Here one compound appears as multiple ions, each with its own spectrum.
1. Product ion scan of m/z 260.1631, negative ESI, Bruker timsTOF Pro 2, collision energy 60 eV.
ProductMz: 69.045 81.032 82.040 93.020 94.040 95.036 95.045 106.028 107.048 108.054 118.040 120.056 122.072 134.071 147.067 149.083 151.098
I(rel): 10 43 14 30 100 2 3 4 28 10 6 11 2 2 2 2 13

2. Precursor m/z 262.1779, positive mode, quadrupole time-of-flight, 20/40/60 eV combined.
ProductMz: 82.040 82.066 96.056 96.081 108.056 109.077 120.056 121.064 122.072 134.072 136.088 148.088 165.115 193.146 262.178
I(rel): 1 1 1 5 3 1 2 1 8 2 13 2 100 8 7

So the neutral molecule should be 261.1704 from 260.1631 as [M-H]-; 261.1706 from 262.1779 as [M+H]+.
Formula: C12H19N7
Fragments: from the [M+H]+ precursor, 193.146 C10H17N4+; 165.115 C8H13N4+; 136.088 C7H10N3+; 122.072 C6H8N3+; 96.081 C6H10N+
Smiles: CCn1ncnc1CN1CCCCC1c1nc[nH]n1
Name: 1-[(1-ethyl-1H-1,2,4-triazol-5-yl)methyl]-2-(1H-1,2,4-triazol-3-yl)piperidine
